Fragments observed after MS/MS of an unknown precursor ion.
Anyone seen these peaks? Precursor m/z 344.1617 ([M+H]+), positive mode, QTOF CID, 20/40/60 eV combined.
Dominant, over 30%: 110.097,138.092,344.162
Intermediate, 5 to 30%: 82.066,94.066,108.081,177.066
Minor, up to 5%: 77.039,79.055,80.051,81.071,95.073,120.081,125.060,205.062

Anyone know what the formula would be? C18H21N3O4
Give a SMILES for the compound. COc1ccc(-c2noc(C3CN4CC5CC4(CO3)C5)n2)cc1OC
